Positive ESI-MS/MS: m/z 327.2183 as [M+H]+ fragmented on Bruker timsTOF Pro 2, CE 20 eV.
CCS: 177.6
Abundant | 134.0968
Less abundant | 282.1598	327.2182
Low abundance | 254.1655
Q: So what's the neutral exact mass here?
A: 326.2107
Q: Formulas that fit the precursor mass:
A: C19H26N4O (+1.1 ppm), C9H27FN10S (-4.5 ppm), C14H32FN2O3P (-7.5 ppm), C15H32ClFN2O2 (-8.0 ppm), C12H31N4O4P (+8.4 ppm); 22 CHNOPSFCl formulas within 10 ppm
Q: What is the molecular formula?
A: C19H26N4O
Q: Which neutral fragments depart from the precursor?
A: C2H7N (dimethylamine or ethylamine) to 282.1598
Q: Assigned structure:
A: Cc1cnn(C2CCCN(C(=O)C(c3ccccc3)N(C)C)C2)c1
